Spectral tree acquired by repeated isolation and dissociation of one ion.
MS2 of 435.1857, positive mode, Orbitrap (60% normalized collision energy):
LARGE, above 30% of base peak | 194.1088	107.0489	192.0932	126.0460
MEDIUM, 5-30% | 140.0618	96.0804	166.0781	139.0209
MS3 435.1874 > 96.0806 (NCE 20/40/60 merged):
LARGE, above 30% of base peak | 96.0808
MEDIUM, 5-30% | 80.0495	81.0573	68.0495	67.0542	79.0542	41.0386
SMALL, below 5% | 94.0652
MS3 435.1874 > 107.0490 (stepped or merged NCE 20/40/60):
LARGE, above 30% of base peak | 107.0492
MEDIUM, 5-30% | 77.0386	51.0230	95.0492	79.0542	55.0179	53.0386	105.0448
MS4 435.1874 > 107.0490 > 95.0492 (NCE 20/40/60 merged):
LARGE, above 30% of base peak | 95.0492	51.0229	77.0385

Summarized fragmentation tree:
C21H28FN4O3S+ -(C15H18FN3O3S)-> C6H10N+
C21H28FN4O3S+ -(C14H21FN4O2S)-> C7H7O+ -(C)-> C6H7O+
Ionized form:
[M+H]+
Chemical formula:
C21H27FN4O3S
Proposed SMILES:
CC(C)S(=O)(=O)c1ccc(CC(=O)NCC2CCN(c3ncc(F)cn3)CC2)cc1
